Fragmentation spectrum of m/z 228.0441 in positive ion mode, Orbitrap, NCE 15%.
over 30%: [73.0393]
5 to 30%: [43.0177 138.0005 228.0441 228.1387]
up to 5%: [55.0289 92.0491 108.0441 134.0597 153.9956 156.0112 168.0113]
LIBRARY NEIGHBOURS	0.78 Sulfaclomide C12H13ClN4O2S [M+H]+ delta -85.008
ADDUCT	[M+H]+
CANDIDATE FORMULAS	C16H5NO (-1.3 ppm), C8H9N3O3S (+1.6 ppm), C8H7ClFN5 (-2.5 ppm), C6H11F2N3S2 (+2.5 ppm), C5H10FN3O4S (-3.4 ppm); 10 CHNOPSFCl formulas within 5 ppm
FORMULA	C8H9N3O3S
PRECURSOR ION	C8H10N3O3S+
CLASS	Benzene and substituted derivatives / Nitrobenzenes
SMILES	NNC(=O)CSc1ccccc1[N+](=O)[O-]
